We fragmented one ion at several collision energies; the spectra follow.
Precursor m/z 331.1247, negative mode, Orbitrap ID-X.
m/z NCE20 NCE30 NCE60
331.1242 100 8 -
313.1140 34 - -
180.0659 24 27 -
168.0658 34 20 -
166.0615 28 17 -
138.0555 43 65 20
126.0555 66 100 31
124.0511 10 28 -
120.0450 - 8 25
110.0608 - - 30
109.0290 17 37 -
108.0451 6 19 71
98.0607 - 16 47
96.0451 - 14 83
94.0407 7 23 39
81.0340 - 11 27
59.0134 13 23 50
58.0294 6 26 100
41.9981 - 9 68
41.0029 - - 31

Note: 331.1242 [C12H19N4O7-] is the top peak at low CE, replaced by 58.0294 [C2H4NO-] once the energy is high.
1. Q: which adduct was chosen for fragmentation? [M-H]-
2. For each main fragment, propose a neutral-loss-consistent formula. 313.1140 C12H17N4O6-, 180.0659 C9H10NO3-, 168.0658 C8H10NO3-, 166.0615 C7H8N3O2-, 138.0555 C7H8NO2-, 126.0555 C6H8NO2-, 124.0511 C5H6N3O-, 120.0450 C7H6NO-
3. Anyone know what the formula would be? C12H20N4O7
4. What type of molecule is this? Carboxylic acid derivatives
5. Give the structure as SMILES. CC(=O)NC1C(N=C(N)N)C=C(C(=O)O)OC1C(O)C(O)CO
6. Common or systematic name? Zanamivir
